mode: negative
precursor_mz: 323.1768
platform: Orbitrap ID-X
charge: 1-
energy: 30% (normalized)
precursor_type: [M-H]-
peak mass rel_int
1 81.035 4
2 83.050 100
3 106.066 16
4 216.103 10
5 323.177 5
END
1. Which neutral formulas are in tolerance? C20H24N2O2 (+0.9 ppm), C13H24N8S (-1.2 ppm), C15H27F3N2S (-1.9 ppm), C15H25ClN6 (+3.6 ppm), C19H29ClO2 (-4.7 ppm); 15 CHNOPSFCl formulas within 5 ppm
2. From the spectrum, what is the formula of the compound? C20H24N2O2
3. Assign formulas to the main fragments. 216.103 C13H14NO2-, 106.066 C7H8N-, 83.050 C5H7O-
4. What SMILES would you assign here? Cc1cccc(NC(=O)CCCCC(=O)Nc2cccc(C)c2)c1
